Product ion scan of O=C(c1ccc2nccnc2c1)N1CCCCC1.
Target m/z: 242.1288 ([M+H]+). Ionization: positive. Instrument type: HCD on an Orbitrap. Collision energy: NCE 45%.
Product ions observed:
m_z:69.070, h:97, ion:C5H9+; m_z:112.076, h:41, ion:C6H10NO+; m_z:147.055, h:102; m_z:157.040, h:999, ion:C9H5N2O+; m_z:242.130, h:87, ion:C14H16N3O+
